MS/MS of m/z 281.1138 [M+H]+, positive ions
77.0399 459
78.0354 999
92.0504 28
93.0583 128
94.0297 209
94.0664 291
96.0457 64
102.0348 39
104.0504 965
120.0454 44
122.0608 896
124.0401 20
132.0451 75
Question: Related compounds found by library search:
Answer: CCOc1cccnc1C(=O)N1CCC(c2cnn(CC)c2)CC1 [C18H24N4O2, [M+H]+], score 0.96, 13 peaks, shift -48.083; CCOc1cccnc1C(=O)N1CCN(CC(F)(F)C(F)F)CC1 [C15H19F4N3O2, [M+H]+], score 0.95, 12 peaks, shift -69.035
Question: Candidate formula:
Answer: C13H16N2O5
Question: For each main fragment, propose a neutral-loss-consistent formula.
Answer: 122.0608 C7H8NO+; 104.0504 C7H6N+; 78.0354 C5H4N+
Question: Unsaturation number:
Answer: 7
Question: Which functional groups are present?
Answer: carboxylic acid, amide, pyridine, morpholine
Question: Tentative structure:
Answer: CCOc1cccnc1C(=O)N1CCOC(C(=O)O)C1
Question: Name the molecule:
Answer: 4-(3-ethoxypyridine-2-carbonyl)morpholine-2-carboxylic acid
Question: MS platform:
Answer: Bruker timsTOF Pro 2
Question: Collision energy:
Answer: 60 eV
Question: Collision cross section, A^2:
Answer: 158.3
